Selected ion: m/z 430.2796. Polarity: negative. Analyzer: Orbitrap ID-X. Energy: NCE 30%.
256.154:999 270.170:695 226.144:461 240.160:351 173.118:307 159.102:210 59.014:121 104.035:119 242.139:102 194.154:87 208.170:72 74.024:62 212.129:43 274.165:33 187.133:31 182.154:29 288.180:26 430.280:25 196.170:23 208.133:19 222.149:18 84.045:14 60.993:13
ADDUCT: [M-H]-
CANDIDATE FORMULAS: C20H40F3NO5 (+2.4 ppm), C22H41NO7 (-3.3 ppm), C18H37F4N5O2 (-3.4 ppm), C18H38ClN9O (-4.4 ppm), C20H41ClF3N3O (-5.0 ppm); 17 CHNOPSFCl formulas within 5 ppm
FORMULA: C22H41NO7
CLASS: Organic acids and derivatives > Carboxylic acids and derivatives > Amino acids, peptides, and analogues
SMILES: CCC(C)CCC(O)CC(=O)OC(CCCCC(C)C)CC(=O)NC(CO)C(=O)O
